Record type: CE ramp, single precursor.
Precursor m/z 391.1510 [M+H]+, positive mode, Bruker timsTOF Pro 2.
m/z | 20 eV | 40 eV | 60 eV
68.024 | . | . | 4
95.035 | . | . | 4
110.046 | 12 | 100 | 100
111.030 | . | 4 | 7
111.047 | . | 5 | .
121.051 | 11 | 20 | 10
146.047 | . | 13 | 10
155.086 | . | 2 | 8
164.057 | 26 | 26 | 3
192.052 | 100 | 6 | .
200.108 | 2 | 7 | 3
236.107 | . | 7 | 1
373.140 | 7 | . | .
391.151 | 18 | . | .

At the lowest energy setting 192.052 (C7H6N5O2+) is the base peak; at the highest, 110.046 (C3H4N5+) is.
FRAGMENTS: 192.052 C7H6N5O2+, 164.057 C6H6N5O+, 146.047 C6H4N5+, 110.046 C3H4N5+
FORMULA: C20H18N6O3
SMILES: n1c(-c2nnc[nH]2)noc1CCC(=O)Nc1cccc(Oc2cccc(C)c2)c1
NAME: N-[3-(3-methylphenoxy)phenyl]-3-[3-(4H-1,2,4-triazol-3-yl)-1,2,4-oxadiazol-5-yl]propanamide
